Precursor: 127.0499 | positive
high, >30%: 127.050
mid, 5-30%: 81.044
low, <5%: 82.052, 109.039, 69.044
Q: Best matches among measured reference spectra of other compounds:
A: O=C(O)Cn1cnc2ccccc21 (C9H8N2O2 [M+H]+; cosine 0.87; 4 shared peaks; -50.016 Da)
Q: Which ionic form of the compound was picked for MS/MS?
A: [M+H]+
Q: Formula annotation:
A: C5H6N2O2
Q: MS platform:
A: Orbitrap ID-X
Q: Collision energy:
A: 20% (normalized)
